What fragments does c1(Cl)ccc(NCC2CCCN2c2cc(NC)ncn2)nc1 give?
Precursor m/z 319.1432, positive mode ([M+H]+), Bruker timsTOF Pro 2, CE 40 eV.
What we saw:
INTENSE (30-100%) at m/z 191.129 [C10H15N4+] 137.083 [C6H9N4+].
MODERATE (5-30%) at m/z 163.098 [C8H11N4+] 81.045 [C4H5N2+].
FAINT (0-5%) at m/z 195.069 [C10H12ClN2+] 149.083 [C7H9N4+] 141.022 [C6H6ClN2+].
